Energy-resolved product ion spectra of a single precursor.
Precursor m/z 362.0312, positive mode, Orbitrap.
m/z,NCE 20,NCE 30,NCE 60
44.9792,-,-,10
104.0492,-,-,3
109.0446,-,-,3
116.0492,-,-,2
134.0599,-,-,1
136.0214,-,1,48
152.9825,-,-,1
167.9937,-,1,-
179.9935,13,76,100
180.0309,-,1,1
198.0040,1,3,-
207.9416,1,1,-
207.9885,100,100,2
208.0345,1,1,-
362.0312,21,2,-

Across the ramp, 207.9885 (C9H6NOS2+) is the base peak at the low end and 179.9935 (C8H6NS2+) at the high end.
ADDUCT	[M+H]+
FRAGMENTS	207.9885 C9H6NOS2+; 179.9935 C8H6NS2+; 136.0214 C7H6NS+; 44.9792 CHS+
FORMULA	C17H12FNO3S2
SMILES	O=C(CSc1nc2ccccc2s1)OCC(=O)c1ccc(F)cc1
